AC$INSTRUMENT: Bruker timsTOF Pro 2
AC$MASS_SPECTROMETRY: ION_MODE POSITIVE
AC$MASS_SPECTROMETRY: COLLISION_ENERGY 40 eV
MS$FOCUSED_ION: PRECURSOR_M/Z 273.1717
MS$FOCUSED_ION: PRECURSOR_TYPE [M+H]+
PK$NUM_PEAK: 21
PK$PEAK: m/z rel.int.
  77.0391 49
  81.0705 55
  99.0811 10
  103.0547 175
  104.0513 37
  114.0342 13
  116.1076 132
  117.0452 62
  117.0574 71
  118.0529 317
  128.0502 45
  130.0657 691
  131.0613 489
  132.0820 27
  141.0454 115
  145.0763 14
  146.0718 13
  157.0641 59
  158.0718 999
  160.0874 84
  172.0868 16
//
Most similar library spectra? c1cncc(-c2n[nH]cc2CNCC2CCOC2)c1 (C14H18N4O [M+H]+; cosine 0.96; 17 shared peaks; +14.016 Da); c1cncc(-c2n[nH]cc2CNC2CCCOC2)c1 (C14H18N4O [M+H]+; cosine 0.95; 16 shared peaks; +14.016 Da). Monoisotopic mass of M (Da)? 272.1637. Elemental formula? C15H20N4O. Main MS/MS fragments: 158.0718 C9H8N3+, 131.0613 C8H7N2+, 118.0529 C7H6N2+. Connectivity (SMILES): c1cncc(-c2n[nH]cc2CNCC2CCCOC2)c1.
